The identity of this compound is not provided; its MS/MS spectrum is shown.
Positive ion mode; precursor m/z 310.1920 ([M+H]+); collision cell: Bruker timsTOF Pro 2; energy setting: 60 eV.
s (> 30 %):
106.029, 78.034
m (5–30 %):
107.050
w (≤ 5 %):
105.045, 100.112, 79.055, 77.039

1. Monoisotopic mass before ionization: 309.1841
2. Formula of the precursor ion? C19H24N3O+
3. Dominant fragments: 106.029 C6H4NO+, 100.112 C6H14N+, 78.034 C5H4N+, 77.039 C6H5+
4. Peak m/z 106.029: C6H4NO+
5. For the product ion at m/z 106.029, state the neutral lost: C13H20N2
6. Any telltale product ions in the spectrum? 77.039 = phenyl
7. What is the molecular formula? C19H23N3O
8. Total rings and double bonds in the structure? 10
9. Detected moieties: amide; tertiary amine; benzene ring; pyridine; piperidine
10. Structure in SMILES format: CC1CCCCN1Cc1ccc(NC(=O)c2ccncc2)cc1
